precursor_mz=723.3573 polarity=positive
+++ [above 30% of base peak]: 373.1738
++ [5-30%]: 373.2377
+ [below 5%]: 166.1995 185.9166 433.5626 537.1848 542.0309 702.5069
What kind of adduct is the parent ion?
[2M+Na]+
Formula:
C19H22N6O
For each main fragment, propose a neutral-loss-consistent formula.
373.1738 C19H22N6NaO+
Sum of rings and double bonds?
12
Instrument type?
Bruker timsTOF Pro 2
Collision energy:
40 eV
CCS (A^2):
259.5
